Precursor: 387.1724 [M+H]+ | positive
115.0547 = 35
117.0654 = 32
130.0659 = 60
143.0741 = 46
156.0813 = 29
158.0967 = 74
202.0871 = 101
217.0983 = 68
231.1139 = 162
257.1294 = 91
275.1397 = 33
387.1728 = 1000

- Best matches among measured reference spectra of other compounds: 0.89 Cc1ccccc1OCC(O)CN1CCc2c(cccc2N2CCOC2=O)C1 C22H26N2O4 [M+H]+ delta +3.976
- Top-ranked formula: C21H23FN2O4
- Annotation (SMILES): O=C1OCCN1c1cccc2c1CCN(CC(O)COc1ccc(F)cc1)C2
- MS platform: Bruker timsTOF Pro 2
- Which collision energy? 20/40/60 eV combined
- CCS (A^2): 190.5
